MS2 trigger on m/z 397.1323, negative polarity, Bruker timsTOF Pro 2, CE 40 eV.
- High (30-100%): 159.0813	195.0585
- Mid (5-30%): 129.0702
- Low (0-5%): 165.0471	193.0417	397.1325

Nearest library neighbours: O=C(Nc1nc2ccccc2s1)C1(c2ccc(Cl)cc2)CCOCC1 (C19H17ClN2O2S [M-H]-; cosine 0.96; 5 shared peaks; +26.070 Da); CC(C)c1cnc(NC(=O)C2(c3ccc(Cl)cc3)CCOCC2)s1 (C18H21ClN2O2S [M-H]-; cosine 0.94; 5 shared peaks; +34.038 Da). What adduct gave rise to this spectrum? [M-H]-. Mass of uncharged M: 398.1397. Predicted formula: C22H23ClN2O3. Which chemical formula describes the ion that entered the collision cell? C22H22ClN2O3-. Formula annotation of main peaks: 195.0585 C11H12ClO-, 193.0417 C11H10ClO-, 159.0813 C11H11O-, 129.0702 C10H9-. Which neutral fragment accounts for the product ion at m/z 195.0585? C11H10N2O2. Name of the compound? 4-(4-chlorophenyl)-N-(1-methyl-2-oxo-1,2,3,4-tetrahydroquinolin-6-yl)oxane-4-carboxamide. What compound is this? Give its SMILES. CN1C(=O)CCc2cc(NC(=O)C3(c4ccc(Cl)cc4)CCOCC3)ccc21.
